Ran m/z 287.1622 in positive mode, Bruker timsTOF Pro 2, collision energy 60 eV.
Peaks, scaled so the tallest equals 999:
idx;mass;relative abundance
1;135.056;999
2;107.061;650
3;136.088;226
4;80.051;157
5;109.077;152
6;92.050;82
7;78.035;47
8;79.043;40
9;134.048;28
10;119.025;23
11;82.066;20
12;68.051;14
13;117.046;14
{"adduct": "[M+H]+", "formula": "C14H18N6O", "smiles": "Cc1nc2n(n1)CCCC2NC(=O)Nc1cnccc1C", "name": "3-{2-methyl-5H,6H,7H,8H-[1,2,4]triazolo[1,5-a]pyridin-8-yl}-1-(4-methylpyridin-3-yl)urea"}
